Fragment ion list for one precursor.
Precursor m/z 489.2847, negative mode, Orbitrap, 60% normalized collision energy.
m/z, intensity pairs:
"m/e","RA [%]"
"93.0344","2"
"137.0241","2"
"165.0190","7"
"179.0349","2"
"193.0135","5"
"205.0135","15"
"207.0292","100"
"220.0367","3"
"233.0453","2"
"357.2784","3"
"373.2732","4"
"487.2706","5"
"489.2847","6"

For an [M-H]- ion, the uncharged species has mass 489.2847 + 1.0073 = 490.2920 Da.
Note: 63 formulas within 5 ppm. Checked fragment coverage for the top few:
C26H44F2O4S -1.8 ppm, 100%
C28H42O7 -2.2 ppm, 100%
C24H38F4N4O2 -2.3 ppm, 90%
C23H39N8O2P -2.8 ppm, 92%
Candidate C28H42O7 preferred (-2.2 ppm, RDBE 8); candidates such as C26H44F2O4S achieve the same coverage only with more heteroatom kinds.
Interpretation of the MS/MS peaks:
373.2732 C24H37O3-, loss of C4H4O4
207.0292 C10H7O5-, loss of C18H34O2
205.0135 C10H5O5-, loss of C18H36O2
193.0135 C9H5O5-, loss of C19H36O2
165.0190 C8H5O4-, loss of C20H36O3
Structural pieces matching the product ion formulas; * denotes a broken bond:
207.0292 *CC(*)c1c(O)c(C=O)c(O)c(C=O)c1O
205.0135 *CC(*)c1c(O)c(C=O)c(O)c(C=O)c1O
193.0135 *C(*)c1c(O)c(C=O)c(O)c(C=O)c1O
How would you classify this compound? Lipids and lipid-like molecules > Prenol lipids > Sesquiterpenoids
Which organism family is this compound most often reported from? Myrtaceae
The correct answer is Macrocarpal J, C28H42O7, SMILES c1(O)c(C=O)c(O)c(C=O)c(O)c1C(CC(C)C)C1CCC(C)(O)C2CC(C(C)(C)O)CCC12C.
